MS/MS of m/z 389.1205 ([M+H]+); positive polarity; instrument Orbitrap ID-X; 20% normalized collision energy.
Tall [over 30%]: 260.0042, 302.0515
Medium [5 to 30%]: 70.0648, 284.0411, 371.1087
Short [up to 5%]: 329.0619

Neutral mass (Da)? 388.1127
What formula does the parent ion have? C16H25N2O5S2+
Annotated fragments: 371.1087 C16H23N2O4S2+; 302.0515 C12H16NO4S2+; 260.0042 C9H10NO4S2+
Formula: C16H24N2O5S2
Anyone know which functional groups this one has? amide, alcohol, sulfonamide, morpholine, pyrrolidine, thiophene
Structure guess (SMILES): CC(O)CC1CCCN1C(=O)c1sccc1S(=O)(=O)N1CCOCC1
